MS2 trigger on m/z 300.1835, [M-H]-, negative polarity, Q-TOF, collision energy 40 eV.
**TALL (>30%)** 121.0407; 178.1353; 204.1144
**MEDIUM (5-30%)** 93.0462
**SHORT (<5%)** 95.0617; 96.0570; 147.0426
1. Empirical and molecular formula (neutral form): C16H23N5O
2. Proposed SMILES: Cc1cc(CC(=O)Nc2cc(C3CCCCCC3)[nH]n2)n[nH]1
